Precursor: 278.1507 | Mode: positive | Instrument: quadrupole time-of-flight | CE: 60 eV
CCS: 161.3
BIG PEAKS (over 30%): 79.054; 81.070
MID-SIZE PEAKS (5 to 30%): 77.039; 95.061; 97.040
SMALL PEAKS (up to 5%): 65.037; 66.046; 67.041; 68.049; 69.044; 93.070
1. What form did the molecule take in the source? [M+H]+
2. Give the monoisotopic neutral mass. 277.1426
3. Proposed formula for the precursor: C14H20N3O3+
4. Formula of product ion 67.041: C4H5N+
5. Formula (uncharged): C14H19N3O3
6. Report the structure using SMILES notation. Cc1noc(COC2CN(C(=O)C3CC=CCC3)C2)n1
7. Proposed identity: 5-({[1-(cyclohex-3-ene-1-carbonyl)azetidin-3-yl]oxy}methyl)-3-methyl-1,2,4-oxadiazole
